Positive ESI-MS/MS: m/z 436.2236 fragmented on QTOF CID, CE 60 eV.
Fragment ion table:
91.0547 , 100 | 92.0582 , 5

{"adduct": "[M+H]+", "formula": "C25H29N3O4", "smiles": "NC(=O)C1CCCN1C(=O)C1CCN(C(=O)c2ccc(OCc3ccccc3)cc2)CC1"}
